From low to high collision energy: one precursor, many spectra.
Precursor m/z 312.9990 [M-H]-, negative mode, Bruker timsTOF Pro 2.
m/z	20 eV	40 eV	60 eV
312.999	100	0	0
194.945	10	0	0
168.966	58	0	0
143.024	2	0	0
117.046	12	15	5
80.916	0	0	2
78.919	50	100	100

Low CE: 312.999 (C15H10BrN2O-) most intense. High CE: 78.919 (Br-) most intense.
{"fragments": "168.966 C7H6Br-; 117.046 C7H5N2-; 78.919 Br-", "formula": "C15H11BrN2O", "smiles": "N#Cc1ccc(NC(=O)Cc2ccc(Br)cc2)cc1", "name": "2-(4-bromophenyl)-N-(4-cyanophenyl)acetamide"}
